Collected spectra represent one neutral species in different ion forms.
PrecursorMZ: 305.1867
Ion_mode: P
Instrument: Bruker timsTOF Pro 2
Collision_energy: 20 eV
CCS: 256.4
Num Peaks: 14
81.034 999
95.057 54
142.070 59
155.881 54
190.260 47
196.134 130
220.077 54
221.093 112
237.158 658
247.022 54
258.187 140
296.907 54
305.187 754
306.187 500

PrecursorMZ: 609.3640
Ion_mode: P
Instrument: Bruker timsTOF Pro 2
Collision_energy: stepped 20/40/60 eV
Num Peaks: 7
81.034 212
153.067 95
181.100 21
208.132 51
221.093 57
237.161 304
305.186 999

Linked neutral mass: 304.1794 from 305.1867 as [M+H]+, 304.1784 from 609.3640 as [2M+H]+
Chemical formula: C17H24N2O3. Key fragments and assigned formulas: from the [2M+H]+ precursor, 305.186 C17H25N2O3+, 237.161 C13H21N2O2+, 221.093 C11H13N2O3+, 153.067 C7H9N2O2+, 81.034 C5H5O+. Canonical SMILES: CC1(C)CN(C(=O)C2CC(=O)N(Cc3ccco3)C2)C1(C)C. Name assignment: 1-[(furan-2-yl)methyl]-4-(2,2,3,3-tetramethylazetidine-1-carbonyl)pyrrolidin-2-one.
